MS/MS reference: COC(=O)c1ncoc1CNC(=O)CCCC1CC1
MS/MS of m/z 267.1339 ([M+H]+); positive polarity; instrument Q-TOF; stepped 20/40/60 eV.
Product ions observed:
│ m/z (Th) │ norm. int. │ ion │
│ 82.0296 │ 0.032 │ C4H4NO+ │
│ 83.0864 │ 0.227 │ C6H11+ │
│ 96.0084 │ 0.049 │ C4H2NO2+ │
│ 97.0402 │ 0.061 │ C4H5N2O+ │
│ 98.0243 │ 0.024 │ C4H4NO2+ │
│ 110.0242 │ 0.225 │ C5H4NO2+ │
│ 111.0810 │ 0.082 │ C7H11O+ │
│ 112.0401 │ 0.047 │ C5H6NO2+ │
│ 125.0352 │ 1.000 │ C5H5N2O2+ │
│ 140.0350 │ 0.491 │ C6H6NO3+ │
│ 157.0616 │ 0.973 │ C6H9N2O3+ │
│ 267.1346 │ 0.207 │ C13H19N2O4+ │
